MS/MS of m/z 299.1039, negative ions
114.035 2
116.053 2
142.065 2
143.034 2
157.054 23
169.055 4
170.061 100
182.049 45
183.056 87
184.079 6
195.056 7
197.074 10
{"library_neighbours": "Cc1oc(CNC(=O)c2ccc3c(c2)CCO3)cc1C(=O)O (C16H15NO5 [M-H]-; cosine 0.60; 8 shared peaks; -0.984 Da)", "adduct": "[M-H]-", "formula": "C16H16N2O4", "fragments": "197.074 C12H9N2O-, 183.056 C11H7N2O-, 182.049 C11H6N2O-, 169.055 C11H7NO-, 157.054 C10H7NO-", "smiles": "n1c(C(=O)N(CC(=O)O)C2CC2)ccc2cc(OC)ccc12", "instrument": "Bruker timsTOF Pro 2", "collision_energy": "60 eV", "ccs": "187.3"}
